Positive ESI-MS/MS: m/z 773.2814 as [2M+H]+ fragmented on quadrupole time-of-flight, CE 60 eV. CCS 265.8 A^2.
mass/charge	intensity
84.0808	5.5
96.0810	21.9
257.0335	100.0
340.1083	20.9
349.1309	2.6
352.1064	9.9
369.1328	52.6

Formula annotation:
C17H18F4N4O2
Structural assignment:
NCC1(O)CCN(C(=O)c2cnn(-c3ccccc3F)c2C(F)(F)F)CC1
Name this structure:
4-(aminomethyl)-1-[1-(2-fluorophenyl)-5-(trifluoromethyl)-1H-pyrazole-4-carbonyl]piperidin-4-ol
